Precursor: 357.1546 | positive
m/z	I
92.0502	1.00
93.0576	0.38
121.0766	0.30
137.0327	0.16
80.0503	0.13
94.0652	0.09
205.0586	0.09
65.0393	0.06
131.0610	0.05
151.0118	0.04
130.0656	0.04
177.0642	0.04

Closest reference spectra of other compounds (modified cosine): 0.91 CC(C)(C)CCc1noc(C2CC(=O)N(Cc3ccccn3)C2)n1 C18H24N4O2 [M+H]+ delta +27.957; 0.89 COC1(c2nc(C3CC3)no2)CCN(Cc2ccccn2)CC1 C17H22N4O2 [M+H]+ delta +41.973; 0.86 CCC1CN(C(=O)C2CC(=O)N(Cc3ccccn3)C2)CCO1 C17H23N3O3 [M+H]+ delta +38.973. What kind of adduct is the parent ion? [M+H]+. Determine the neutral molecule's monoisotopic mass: 356.1460. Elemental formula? C16H19F3N4O2. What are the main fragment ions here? 205.0586 C8H8F3N2O+, 151.0118 C4H2F3N2O+, 137.0327 C4H4F3N2+, 130.0656 C9H8N+, 94.0652 C6H8N+. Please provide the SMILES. COC1(c2nc(CC(F)(F)F)no2)CCN(Cc2ccccn2)CC1. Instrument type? Bruker timsTOF Pro 2. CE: 60 eV. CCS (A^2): 181.9.
